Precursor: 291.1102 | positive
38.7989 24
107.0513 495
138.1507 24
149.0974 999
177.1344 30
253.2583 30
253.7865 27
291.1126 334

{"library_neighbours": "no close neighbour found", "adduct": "[M+Na]+", "formula": "C16H16N2O2", "smiles": "N#Cc1cccn(Cc2ccc(OCCC)cc2)c1=O", "name": "2-oxo-1-[(4-propoxyphenyl)methyl]-1,2-dihydropyridine-3-carbonitrile", "instrument": "Bruker timsTOF Pro 2", "collision_energy": "20/40/60 eV combined", "ccs": "185.2"}
